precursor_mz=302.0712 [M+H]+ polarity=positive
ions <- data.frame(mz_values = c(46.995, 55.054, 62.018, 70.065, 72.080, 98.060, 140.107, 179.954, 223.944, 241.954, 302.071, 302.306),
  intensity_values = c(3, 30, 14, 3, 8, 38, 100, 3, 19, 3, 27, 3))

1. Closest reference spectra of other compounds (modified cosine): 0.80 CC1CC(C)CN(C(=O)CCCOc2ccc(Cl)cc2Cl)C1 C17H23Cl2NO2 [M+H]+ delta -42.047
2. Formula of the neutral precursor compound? C14H17Cl2NO2
3. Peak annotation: 140.107 C8H14NO+; 98.060 C5H8NO+; 55.054 C4H7+
4. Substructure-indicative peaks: 70.065 = pyrrolinium (proline/pyrrolidine immonium)
5. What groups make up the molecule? amide, benzene ring, pyrrolidine, aryl chloride
6. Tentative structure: O=C(CCCOc1ccc(Cl)cc1Cl)N1CCCC1
7. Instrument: Orbitrap ID-X
8. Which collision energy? stepped or merged NCE 20/30/60
